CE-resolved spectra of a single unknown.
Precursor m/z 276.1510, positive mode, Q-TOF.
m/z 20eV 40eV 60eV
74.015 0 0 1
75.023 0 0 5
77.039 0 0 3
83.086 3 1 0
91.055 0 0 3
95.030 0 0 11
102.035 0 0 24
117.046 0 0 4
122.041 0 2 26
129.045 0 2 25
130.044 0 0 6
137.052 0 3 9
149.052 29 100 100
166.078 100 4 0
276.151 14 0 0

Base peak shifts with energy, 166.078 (C8H9FN3+) first, then 149.052 (C8H6FN2+) at the top of the ramp.
Adduct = [M+H]+
Formula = C15H18FN3O
Smiles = O=C(CCCC1CC1)NCc1nc2c(F)cccc2[nH]1
